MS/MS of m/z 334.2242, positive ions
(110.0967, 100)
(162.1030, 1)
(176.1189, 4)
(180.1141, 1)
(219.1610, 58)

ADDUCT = [M+H]+
CANDIDATE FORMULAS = C17H27N5O2 (+1.3 ppm), C15H32N3O3P (-3.6 ppm), C16H32ClN3O2 (-4.1 ppm), C12H27F4N5O (+5.3 ppm), C12H25F2N9 (-9.5 ppm); 12 CHNOPSFCl formulas within 10 ppm
FORMULA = C17H27N5O2
SMILES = C(=O)(C(C)N1CCC(c2nnc3n2CCC3)CC1)N1CCOCC1
INSTRUMENT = Bruker timsTOF Pro 2
COLLISION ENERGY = 40 eV
CCS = 181.0
